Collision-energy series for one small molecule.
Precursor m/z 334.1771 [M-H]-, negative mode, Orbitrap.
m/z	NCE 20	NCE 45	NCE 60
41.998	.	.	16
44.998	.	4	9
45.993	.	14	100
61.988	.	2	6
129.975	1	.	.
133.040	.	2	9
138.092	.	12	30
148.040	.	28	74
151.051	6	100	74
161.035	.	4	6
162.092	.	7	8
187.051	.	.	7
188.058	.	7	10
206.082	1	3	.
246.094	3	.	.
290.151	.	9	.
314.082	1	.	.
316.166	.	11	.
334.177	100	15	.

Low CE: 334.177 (C17H24N3O4-) most intense. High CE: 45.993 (NO2-) most intense.
1. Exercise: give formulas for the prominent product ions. 316.166 C17H22N3O3-, 151.051 C7H7N2O2-, 148.040 C8H6NO2-, 138.092 C8H12NO-, 45.993 NO2-, 41.998 CNO-
2. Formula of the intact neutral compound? C17H25N3O4
3. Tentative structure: Cc1c(NC(=O)C(C)N2CCCC(C(C)O)C2)cccc1[N+](=O)[O-]
